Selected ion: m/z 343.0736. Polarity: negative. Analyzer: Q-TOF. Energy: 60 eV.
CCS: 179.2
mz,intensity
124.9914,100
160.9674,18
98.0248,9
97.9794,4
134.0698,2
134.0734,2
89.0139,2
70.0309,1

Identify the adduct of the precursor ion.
[M-H]-
Annotate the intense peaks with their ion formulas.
160.9674 C5H3Cl2N2-, 124.9914 C5H2ClN2-, 98.0248 C4H4NO2-
The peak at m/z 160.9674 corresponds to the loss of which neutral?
C9H14N2O2
What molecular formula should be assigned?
C14H18Cl2N4O2
Molecular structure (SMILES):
C1(=O)CC(C(=O)NCCNc2ncc(Cl)cc2Cl)CN1CC
